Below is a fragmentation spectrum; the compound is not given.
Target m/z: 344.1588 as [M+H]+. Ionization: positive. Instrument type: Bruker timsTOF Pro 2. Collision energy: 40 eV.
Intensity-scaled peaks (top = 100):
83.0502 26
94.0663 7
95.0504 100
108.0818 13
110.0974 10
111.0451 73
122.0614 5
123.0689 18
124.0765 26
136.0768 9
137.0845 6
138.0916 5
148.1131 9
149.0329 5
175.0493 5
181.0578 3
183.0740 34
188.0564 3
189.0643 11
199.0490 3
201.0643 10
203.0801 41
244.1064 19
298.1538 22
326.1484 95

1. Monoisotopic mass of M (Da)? 343.1508
2. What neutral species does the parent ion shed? H2O (water) to 326.1484
3. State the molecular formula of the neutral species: C16H20F3N3O2
4. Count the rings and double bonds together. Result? 7
5. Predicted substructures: alcohol, tertiary amine, furan, imidazole, trifluoromethyl
6. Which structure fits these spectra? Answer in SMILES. CN(Cc1ccc(CO)o1)CC1CCc2nc(C(F)(F)F)cn2C1
